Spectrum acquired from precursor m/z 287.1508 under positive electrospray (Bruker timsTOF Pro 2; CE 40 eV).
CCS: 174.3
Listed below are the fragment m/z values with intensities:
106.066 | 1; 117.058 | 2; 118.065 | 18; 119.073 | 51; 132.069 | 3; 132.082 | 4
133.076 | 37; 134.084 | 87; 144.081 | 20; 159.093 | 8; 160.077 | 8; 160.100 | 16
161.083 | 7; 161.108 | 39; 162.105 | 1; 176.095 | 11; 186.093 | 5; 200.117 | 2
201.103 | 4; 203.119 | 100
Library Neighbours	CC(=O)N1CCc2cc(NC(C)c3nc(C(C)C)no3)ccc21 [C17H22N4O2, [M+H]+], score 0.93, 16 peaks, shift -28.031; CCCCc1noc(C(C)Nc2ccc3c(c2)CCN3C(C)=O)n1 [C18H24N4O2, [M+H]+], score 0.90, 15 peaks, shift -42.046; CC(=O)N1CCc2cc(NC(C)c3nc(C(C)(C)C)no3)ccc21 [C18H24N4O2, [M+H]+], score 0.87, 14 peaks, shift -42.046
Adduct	[M+H]+
Formula	C15H18N4O2
Fragments	203.119 C12H15N2O+, 134.084 C8H10N2+, 119.073 C8H9N+
Rdbe	9
Smiles	CC(=O)N1CCc2cc(NC(C)c3nc(C)no3)ccc21
